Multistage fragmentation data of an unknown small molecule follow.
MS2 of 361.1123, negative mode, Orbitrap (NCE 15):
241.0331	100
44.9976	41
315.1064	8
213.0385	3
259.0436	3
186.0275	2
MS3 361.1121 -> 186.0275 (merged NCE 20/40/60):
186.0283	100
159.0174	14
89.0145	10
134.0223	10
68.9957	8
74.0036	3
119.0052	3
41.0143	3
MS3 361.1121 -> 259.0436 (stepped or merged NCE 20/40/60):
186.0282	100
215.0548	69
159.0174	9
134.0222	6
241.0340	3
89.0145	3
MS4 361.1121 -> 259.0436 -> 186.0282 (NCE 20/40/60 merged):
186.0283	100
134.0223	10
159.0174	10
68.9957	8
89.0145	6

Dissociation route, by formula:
C14H16F3N4O4- -(C7H13NO4)-> C7H3F3N3-
Adduct	[M+HCOO]-
Formula	C13H15F3N4O2
Smiles	CC(C)(C)OC(=O)NCc1nnc2cc(C(F)(F)F)ccn12
